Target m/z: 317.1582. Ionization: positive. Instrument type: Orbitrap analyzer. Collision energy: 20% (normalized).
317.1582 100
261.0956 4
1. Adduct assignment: [M+H]+
2. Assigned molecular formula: C14H19F3N4O
3. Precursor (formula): C14H20F3N4O+
4. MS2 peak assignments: 261.0956 C10H12F3N4O+
5. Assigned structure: CC(C)(C)NC(=O)C1CCN(c2cc(C(F)(F)F)ncn2)C1
